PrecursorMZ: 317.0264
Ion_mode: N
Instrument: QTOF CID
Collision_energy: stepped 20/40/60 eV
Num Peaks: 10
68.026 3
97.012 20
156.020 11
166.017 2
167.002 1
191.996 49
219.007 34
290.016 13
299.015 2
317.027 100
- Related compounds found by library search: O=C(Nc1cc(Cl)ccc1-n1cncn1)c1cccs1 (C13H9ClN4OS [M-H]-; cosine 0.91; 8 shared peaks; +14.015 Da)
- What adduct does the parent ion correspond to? [M-H]-
- What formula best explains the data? C14H11ClN4OS
- Formula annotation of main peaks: 219.007 C9H4ClN4O-, 97.012 C5H5S-
- Give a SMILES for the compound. Cc1ccc(C(=O)Nc2cc(Cl)ccc2-n2cncn2)s1
- Identified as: N-[5-chloro-2-(1H-1,2,4-triazol-1-yl)phenyl]-5-methylthiophene-2-carboxamide
